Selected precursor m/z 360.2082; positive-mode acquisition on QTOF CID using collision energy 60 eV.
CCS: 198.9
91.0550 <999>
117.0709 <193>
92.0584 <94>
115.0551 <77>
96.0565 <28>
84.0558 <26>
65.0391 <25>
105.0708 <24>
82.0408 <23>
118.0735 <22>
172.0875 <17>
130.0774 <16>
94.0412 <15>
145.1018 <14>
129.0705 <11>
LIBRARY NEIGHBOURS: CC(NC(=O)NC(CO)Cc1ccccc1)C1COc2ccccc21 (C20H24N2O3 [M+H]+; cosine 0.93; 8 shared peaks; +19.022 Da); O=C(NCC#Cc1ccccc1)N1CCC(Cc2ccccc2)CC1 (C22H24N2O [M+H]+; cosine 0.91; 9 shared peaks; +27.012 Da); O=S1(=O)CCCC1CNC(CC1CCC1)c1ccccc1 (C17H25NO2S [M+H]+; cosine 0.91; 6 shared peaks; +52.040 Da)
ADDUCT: [M+H]+
FORMULA: C23H25N3O
DIAGNOSTIC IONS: 91.0550 = benzyl/tropylium
NAME: N-[1-(cyclopropylmethyl)-1H-pyrazol-4-yl]-2,4-diphenylbutanamide
SMILES: O=C(Nc1cnn(CC2CC2)c1)C(CCc1ccccc1)c1ccccc1
